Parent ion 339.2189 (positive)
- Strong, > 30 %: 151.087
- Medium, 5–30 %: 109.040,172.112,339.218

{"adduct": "[M+H]+", "formula": "C20H26N4O", "fragments": "172.112 C12H14N+, 151.087 C8H11N2O+, 109.040 C5H5N2O+", "smiles": "c12cccc(C)c1n(C)cc2CCNC(=O)c1cnn(C(C)C)c1C", "instrument": "Bruker timsTOF Pro 2", "collision_energy": "20 eV", "ccs": "182.8"}
